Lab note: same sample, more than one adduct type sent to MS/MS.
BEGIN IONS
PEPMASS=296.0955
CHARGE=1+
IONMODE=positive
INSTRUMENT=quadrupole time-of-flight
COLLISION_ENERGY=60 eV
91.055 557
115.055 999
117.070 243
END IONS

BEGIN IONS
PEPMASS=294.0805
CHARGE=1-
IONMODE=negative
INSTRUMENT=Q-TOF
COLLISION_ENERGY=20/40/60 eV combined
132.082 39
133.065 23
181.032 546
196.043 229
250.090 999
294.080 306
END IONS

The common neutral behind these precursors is 295.0882 from 296.0955 as [M+H]+; 295.0878 from 294.0805 as [M-H]-.
{"formula": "C14H17NO4S", "fragments": "from the [M+H]+ precursor, 117.070 C9H9+; 115.055 C9H7+; 91.055 C7H7+", "smiles": "OC(=O)C1CCN(S(=O)(=O)c2ccc3c(c2)CCC3)C1"}
